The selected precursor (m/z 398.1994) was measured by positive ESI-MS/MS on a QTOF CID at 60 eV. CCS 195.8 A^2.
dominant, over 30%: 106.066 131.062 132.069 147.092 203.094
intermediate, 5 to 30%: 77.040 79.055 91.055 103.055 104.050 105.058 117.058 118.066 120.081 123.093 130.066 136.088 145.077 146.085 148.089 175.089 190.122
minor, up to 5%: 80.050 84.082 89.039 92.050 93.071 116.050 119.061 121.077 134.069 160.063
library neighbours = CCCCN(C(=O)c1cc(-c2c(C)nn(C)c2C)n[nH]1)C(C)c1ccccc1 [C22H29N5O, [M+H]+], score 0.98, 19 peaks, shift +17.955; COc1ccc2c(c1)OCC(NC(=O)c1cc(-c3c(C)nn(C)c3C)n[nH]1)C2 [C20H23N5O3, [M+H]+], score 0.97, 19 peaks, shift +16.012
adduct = [M+H]+
candidate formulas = C18H33F2NO2S2 (+0.1 ppm), C21H24FN5O2 (+1.8 ppm), C20H28FNO6 (+5.2 ppm); 67 CHNOPSFCl formulas within 10 ppm
formula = C21H24FN5O2
smiles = Cc1nn(C)c(C)c1-c1cc(C(=O)N2CCCC2COc2ccc(F)cc2)[nH]n1
